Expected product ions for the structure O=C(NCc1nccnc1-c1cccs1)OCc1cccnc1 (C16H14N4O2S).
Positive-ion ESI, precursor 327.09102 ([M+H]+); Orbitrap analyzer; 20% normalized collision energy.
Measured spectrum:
> 92.04929/999 C6H6N+
> 94.06496/87 C6H8N+
> 110.05996/23 C6H8NO+
> 175.03238/117 C9H7N2S+
> 190.04320/67 C9H8N3S+
> 266.07440/508
> 283.10117/140 C15H15N4S+
> 327.09058/279 C16H15N4O2S+
